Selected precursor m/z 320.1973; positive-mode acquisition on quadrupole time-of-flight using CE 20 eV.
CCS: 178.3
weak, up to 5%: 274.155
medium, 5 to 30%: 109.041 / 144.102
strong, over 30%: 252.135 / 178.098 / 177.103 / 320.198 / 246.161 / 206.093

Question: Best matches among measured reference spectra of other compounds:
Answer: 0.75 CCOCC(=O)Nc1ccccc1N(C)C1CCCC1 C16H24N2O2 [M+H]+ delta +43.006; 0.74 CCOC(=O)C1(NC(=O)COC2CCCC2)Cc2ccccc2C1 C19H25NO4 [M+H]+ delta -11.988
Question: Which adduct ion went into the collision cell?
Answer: [M+H]+
Question: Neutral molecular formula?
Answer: C17H25N3O3
Question: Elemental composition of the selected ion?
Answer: C17H26N3O3+
Question: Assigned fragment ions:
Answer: 252.135 C12H18N3O3+; 246.161 C14H20N3O+; 206.093 C10H12N3O2+; 178.098 C9H12N3O+; 177.103 C10H13N2O+
Question: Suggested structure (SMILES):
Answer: CCOC(=O)C1CCCN1C(=O)c1cc(C)n(C(C)C2CC2)n1
